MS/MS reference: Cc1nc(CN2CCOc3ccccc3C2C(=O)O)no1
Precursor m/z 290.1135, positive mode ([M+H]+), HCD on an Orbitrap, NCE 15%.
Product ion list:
178.0863 15 C10H12NO2+
206.0811 100 C11H12NO3+
244.1080 28 C13H14N3O2+
290.1134 25 C14H16N3O4+
